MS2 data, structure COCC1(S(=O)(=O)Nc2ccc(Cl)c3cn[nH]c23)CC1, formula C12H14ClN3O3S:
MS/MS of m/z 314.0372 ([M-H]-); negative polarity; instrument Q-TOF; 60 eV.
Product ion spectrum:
Intense (> 30 %)	63.9630 [O2S-] 165.0104
Moderate (5–30 %)	102.0229 129.0317 149.0274 [C5H9O3S-]
Faint (≤ 5 %)	64.9708 [HO2S-] 146.0355
